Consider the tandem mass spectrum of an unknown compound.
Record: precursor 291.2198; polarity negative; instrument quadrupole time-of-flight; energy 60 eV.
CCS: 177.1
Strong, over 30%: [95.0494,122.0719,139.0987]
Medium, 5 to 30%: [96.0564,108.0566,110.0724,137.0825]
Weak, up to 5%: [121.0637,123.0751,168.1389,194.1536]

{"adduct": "[M-H]-", "fragments": "139.0987 C6H11N4-, 122.0719 C6H8N3-, 110.0724 C5H8N3-, 108.0566 C5H6N3-, 95.0494 C6H7O-", "formula": "C16H28N4O", "rdbe": "5", "groups": "amide", "smiles": "Cc1nc(CCCNC(=O)C2CCC(C(C)C)CC2)n[nH]1"}
